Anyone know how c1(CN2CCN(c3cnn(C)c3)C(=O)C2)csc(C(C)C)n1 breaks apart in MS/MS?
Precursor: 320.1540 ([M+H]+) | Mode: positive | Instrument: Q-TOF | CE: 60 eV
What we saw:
155.064 ... 6 C7H11N2S+, 151.098 ... 11 C7H11N4+, 140.053 ... 100 C7H10NS+, 137.083 ... 4 C6H9N4+, 124.088 ... 12 C6H10N3+, 123.080 ... 6, 122.072 ... 6 C6H8N3+, 110.072 ... 20 C5H8N3+, 109.064 ... 4, 108.056 ... 8 C5H6N3+,
98.006 ... 6 C4H4NS+, 95.061 ... 9 C5H7N2+, 83.061 ... 6 C4H7N2+, 82.054 ... 3 C4H6N2+, 70.995 ... 75, 70.065 ... 3 C4H8N+
